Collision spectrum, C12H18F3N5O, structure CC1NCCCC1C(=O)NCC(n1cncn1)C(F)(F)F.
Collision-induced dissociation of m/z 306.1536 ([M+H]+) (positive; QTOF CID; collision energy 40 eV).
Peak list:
70.041 11
98.097 100
126.092 32
164.044 39
181.070 87
194.080 28
207.050 19
263.113 69
